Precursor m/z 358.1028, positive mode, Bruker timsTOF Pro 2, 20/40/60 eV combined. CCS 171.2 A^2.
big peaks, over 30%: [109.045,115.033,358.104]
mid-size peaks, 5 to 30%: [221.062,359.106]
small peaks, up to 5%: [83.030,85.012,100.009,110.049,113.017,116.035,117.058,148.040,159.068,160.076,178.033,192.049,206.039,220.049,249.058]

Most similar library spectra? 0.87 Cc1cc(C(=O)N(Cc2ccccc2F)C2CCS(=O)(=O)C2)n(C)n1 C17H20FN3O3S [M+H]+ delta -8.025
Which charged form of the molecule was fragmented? [M+H]+
Formula: C18H16FN3O2S
Report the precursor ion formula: C18H17FN3O2S+
Assign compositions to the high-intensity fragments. 109.045 C7H6F+
Are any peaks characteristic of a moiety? 109.045 = fluorobenzyl
Structural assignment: n1nsc(C(=O)Nc2cccc(OCc3ccc(F)cc3)c2)c1CC
